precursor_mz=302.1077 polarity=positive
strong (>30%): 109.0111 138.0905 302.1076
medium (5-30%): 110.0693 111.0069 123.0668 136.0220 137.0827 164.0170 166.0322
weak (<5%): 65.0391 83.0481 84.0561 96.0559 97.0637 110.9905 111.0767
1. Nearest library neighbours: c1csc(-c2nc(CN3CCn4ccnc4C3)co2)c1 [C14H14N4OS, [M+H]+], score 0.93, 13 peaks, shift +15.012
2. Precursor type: [M+H]+
3. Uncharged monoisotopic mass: 301.0997
4. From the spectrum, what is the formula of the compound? C14H15N5OS
5. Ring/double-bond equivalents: 10
6. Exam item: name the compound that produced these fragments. 4-({3-methyl-5H,6H,7H,8H-[1,2,4]triazolo[4,3-a]pyrazin-7-yl}methyl)-2-(thiophen-2-yl)-1,3-oxazole
7. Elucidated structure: Cc1nnc2n1CCN(Cc1coc(-c3cccs3)n1)C2
8. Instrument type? Bruker timsTOF Pro 2
9. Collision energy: 20/40/60 eV combined
10. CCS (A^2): 161.4
